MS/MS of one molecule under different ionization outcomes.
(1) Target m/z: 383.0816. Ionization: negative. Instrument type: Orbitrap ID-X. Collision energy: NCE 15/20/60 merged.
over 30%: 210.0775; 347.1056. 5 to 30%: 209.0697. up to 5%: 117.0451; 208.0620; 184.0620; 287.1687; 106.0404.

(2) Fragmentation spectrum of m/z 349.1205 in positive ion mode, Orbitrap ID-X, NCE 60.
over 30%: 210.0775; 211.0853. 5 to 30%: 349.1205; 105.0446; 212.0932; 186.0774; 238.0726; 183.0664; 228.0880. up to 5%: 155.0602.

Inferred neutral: 348.1122 from 383.0816 as [M+Cl]-, 348.1132 from 349.1205 as [M+H]+
FORMULA	C18H13FN6O
FRAGMENTS	from the [M+Cl]- precursor, 347.1056 C18H12FN6O-; 210.0775 C11H8N5-; 209.0697 C11H7N5-; 208.0620 C11H6N5-
SMILES	Cc1c(C(=O)Nc2ccc(F)cc2)cnc2nc(-c3cccnc3)nn12
NAME	N-(4-fluorophenyl)-7-methyl-2-(3-pyridinyl)[1,2,4]triazolo[1,5-a]pyrimidine-6-carboxamide
